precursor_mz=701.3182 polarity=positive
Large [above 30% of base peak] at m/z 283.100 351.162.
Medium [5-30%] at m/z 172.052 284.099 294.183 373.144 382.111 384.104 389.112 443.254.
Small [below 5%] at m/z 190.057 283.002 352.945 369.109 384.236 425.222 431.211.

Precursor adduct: [2M+H]+. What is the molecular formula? C20H19FN4O. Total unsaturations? 13. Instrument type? Bruker timsTOF Pro 2. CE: stepped 20/40/60 eV. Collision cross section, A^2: 265.1.
